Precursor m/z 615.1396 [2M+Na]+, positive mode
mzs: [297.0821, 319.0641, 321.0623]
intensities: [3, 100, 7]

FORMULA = C12H13FN4O2S
RDBE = 8
INSTRUMENT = Bruker timsTOF Pro 2
COLLISION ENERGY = 20 eV
CCS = 231.7
